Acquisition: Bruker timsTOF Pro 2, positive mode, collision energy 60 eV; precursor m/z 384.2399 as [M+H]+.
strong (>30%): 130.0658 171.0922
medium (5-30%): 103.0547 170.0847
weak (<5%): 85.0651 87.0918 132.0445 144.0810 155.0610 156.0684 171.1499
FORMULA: C21H29N5O2
SMILES: Cn1ccnc1C(NC(=O)N1CCN(CC2CCCO2)CC1)c1ccccc1
